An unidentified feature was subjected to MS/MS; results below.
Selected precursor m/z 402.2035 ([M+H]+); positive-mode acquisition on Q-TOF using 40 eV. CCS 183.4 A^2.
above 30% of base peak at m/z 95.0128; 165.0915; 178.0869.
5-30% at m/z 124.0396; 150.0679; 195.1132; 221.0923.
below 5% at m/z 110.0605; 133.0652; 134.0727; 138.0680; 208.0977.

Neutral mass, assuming [M+H]+: 402.2035 - 1.0073 = 401.1962 Da.
Taking C21H27N3O5 from the 81 candidates at 10 ppm (+2.9 ppm error, RDBE 10).
Fragment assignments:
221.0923 C11H13N2O3+, loss of C10H15NO2
195.1132 C10H15N2O2+, loss of C11H13NO3
178.0869 C10H12NO2+, loss of C11H16N2O3
165.0915 C10H13O2+, loss of C11H15N3O3
150.0679 C7H8N3O+, loss of C14H20O4
124.0396 C6H6NO2+, loss of C15H22N2O3
95.0128 C5H3O2+, loss of C16H25N3O3
Parts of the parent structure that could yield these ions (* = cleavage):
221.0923 *C(=O)NC1CCN(C(=O)c2ccoc2)CC1
195.1132 *NC1CCN(C(=O)c2ccoc2)CC1
178.0869 *C1CCN(C(=O)c2ccoc2)CC1
165.0915 *CCc1ccc(OC)c(OC)c1
All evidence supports C21H27N3O5 with the connectivity c1(CCNC(=O)NC2CCN(C(=O)c3ccoc3)CC2)ccc(OC)c(OC)c1.
